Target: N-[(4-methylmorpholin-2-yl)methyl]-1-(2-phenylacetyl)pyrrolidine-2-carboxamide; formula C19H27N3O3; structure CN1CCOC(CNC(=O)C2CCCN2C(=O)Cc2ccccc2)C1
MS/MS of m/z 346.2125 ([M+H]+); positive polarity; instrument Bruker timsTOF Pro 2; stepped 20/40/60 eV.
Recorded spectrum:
70.065:71[C4H8N+] 91.054:14[C7H7+] 114.092:4[C6H12NO+] 131.118:6[C6H15N2O+] 188.108:27[C12H14NO+] 216.103:13[C13H14NO2+] 228.171:5[C11H22N3O2+] 328.203:3[C19H26N3O2+] 346.213:100[C19H28N3O3+]
